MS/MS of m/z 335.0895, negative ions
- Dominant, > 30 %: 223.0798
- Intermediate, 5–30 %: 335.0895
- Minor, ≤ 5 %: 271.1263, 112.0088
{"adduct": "[M-H]-", "formula": "C16H20N2O2S2", "precursor_ion": "C16H19N2O2S2-", "rdbe": "8", "smiles": "Cc1nnsc1CS(=O)(=O)c1ccc(C2CCCCC2)cc1", "instrument": "Bruker timsTOF Pro 2", "collision_energy": "20 eV", "ccs": "186.0"}
